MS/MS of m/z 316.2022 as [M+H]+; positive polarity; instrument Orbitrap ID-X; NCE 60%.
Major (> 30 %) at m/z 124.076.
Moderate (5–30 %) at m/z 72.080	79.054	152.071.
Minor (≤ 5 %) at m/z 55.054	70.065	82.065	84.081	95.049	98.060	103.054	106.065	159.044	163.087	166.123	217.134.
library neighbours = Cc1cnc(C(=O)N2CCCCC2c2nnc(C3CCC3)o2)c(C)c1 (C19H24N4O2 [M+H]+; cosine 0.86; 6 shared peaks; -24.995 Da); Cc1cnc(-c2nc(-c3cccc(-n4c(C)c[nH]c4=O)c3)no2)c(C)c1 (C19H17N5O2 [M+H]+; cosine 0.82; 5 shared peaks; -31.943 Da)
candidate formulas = C18H25N3O2 (+0.8 ppm), C15H29ClF3N (+2.7 ppm), C13H26ClN7 (+3.5 ppm); 11 CHNOPSFCl formulas within 5 ppm
formula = C18H25N3O2
fragments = 163.087 C9H11N2O+; 152.071 C8H10NO2+; 124.076 C7H10NO+; 79.054 C6H7+; 72.080 C4H10N+
rdbe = 8
smiles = CCc1ccnc(C(=O)N2CCC(C(=O)N3CCCC3)CC2)c1
